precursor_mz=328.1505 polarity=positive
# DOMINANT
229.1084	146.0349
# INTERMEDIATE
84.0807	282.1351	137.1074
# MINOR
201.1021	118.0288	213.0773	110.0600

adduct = [M+H]+
neutral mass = 327.1444
formula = C15H17N7O2
diagnostic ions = 84.0807 = tetrahydropyridinium (piperidine type)
smiles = O=C(c1ccc2n[nH]nc2c1)N1CCCC(n2cc(CO)nn2)C1
instrument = Orbitrap ID-X
collision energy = NCE 20
